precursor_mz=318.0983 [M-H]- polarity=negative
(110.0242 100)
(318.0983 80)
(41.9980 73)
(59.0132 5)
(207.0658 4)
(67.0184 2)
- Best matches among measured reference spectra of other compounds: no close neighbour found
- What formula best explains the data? C16H17NO6
- Substructure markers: 59.0132 = acetate or sugar cross-ring ion; 41.9980 = cyanate
- Rings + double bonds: 9
- SMILES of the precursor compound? O(C)c1ccc(C(CC(=O)O)NC(=O)c2ccco2)cc1OC
- MS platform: Orbitrap ID-X
- Collision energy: NCE 20/30/60 merged
